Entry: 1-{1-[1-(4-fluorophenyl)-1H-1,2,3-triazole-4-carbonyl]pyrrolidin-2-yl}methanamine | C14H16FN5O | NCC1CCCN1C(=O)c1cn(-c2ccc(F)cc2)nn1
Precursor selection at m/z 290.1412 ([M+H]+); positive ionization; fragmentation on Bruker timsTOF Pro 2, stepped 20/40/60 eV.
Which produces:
strong (>30%): 84.0814 134.0411 162.0360 262.1357 273.1155 290.1420
medium (5-30%): 107.0299 245.1098
CCS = 171.3
